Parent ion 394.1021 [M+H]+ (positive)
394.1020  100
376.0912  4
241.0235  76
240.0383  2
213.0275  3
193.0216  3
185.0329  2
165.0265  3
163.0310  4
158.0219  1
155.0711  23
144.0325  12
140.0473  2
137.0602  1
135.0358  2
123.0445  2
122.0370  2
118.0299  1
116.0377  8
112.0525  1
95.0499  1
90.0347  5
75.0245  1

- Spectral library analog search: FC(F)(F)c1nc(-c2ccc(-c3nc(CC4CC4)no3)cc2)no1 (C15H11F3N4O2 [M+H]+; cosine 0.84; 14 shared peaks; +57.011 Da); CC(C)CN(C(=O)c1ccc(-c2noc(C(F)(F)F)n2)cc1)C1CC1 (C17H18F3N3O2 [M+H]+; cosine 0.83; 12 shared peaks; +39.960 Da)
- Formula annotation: C18H14F3N3O4
- Which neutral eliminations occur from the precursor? H2O (water) to 376.0912
- Structure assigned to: N-(3,5-dimethoxyphenyl)-4-[5-(trifluoromethyl)-1,2,4-oxadiazol-3-yl]benzamide
- SMILES: COc1cc(NC(=O)c2ccc(-c3noc(C(F)(F)F)n3)cc2)cc(OC)c1
- Which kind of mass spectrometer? Bruker timsTOF Pro 2
- Which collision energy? 20/40/60 eV combined
- Collision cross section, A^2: 195.3
